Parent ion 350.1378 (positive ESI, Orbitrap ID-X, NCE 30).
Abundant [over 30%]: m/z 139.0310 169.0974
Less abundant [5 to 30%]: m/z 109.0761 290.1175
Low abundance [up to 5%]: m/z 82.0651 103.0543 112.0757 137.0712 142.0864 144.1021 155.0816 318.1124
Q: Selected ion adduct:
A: [M+H]+
Q: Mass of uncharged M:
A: 349.1306
Q: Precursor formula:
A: C16H21ClN5O2+
Q: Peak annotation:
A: 318.1124 C15H17ClN5O+, 290.1175 C14H17ClN5+, 142.0864 C7H12NO2+, 139.0310 C8H8Cl+, 103.0543 C8H7+
Q: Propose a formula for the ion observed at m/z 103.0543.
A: C8H7+
Q: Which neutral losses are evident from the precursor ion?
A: CH4O (methanol) to 318.1124
Q: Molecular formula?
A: C16H20ClN5O2
Q: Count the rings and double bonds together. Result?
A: 9
Q: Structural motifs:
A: ester, methoxy, benzene ring, piperidine, aryl chloride
Q: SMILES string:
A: N1(c2nnnn2CCc2ccc(Cl)cc2)CCC(C(=O)OC)CC1
